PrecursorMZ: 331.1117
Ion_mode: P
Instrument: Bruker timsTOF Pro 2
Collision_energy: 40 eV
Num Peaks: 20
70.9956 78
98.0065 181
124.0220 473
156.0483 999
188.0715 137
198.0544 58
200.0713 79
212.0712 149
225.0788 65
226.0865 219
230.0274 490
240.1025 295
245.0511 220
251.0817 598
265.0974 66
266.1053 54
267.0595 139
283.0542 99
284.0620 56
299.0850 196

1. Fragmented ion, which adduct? [M+H]+
2. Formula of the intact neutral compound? C17H18N2O3S
3. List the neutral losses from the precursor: CH4O (methanol) to 299.0850
4. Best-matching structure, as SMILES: COc1ccc2c(OCc3csc(C(C)OC)n3)ccnc2c1
